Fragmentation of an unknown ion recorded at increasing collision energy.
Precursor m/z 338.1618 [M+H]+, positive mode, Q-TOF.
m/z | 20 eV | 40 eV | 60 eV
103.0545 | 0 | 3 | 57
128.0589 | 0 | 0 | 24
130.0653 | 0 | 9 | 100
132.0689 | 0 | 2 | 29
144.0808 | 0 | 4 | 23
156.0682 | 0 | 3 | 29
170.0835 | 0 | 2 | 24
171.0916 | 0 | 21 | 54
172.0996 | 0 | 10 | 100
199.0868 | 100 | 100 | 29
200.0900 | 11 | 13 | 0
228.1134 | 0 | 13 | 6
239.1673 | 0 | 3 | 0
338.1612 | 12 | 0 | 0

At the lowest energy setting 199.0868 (C12H11N2O+) is the base peak; at the highest, 172.0996 (C11H12N2+) is.
1. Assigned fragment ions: 228.1134 C13H14N3O+; 199.0868 C12H11N2O+; 172.0996 C11H12N2+; 171.0916 C11H11N2+; 170.0835 C11H10N2+; 156.0682 C10H8N2+
2. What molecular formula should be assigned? C18H19N5O2
3. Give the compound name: N-[(5-cyclopropyl-1,3,4-oxadiazol-2-yl)methyl]-4-(3,5-dimethyl-1H-pyrazol-1-yl)benzamide
4. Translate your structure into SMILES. Cc1cc(C)n(-c2ccc(C(=O)NCc3nnc(C4CC4)o3)cc2)n1
